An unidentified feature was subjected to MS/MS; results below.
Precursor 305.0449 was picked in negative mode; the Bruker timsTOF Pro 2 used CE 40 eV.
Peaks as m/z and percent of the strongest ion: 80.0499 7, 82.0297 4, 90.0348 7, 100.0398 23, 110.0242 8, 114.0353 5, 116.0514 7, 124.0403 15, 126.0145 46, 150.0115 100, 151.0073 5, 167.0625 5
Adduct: [M-H]-
Formula: C13H11ClN4O3
Smiles: O=C(NC1(C(=O)O)CC1)c1cn(-c2ccccc2Cl)nn1
